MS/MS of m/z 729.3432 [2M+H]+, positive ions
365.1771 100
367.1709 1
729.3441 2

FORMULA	C16H24N6O2S
INSTRUMENT	Bruker timsTOF Pro 2
COLLISION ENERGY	20 eV
CCS	255.2
